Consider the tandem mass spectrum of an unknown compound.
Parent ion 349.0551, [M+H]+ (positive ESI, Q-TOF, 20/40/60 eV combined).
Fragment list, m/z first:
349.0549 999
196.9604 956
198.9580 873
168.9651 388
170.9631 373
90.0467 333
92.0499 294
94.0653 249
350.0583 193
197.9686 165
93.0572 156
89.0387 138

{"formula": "C16H17BrN2O2", "smiles": "Cc1ccc(Br)c(C(=O)N(CCO)Cc2cccnc2)c1", "name": "2-bromo-N-(2-hydroxyethyl)-5-methyl-N-[(pyridin-3-yl)methyl]benzamide"}
